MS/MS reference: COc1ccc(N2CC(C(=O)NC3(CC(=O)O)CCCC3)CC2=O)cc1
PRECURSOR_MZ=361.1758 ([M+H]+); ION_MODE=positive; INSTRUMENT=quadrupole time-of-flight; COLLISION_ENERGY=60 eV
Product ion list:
tall, over 30%: 136.077 [C8H10NO+]. medium, 5 to 30%: 79.054 [C6H7+], 81.070 [C6H9+], 93.058 [C6H7N+], 108.058 [C7H8O+], 109.066 [C7H9O+], 121.053 [C7H7NO+]. short, up to 5%: 67.054 [C5H7+], 77.039 [C6H5+], 84.081 [C5H10N+], 94.042 [C6H6O+], 149.048 [C8H7NO2+].
CCS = 189.2
